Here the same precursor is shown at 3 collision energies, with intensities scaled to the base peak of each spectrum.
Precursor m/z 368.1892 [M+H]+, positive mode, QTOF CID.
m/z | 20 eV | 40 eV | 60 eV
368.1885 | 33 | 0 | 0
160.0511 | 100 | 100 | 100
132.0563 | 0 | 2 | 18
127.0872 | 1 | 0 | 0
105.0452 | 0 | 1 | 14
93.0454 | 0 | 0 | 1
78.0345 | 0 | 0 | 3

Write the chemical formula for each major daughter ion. 160.0511 C8H6N3O+, 105.0452 C6H5N2+
What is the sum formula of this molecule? C20H22FN5O
SMILES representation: Cc1ccn2ncc(C(=O)N3CCN(Cc4ccc(F)cc4)CC3C)c2n1
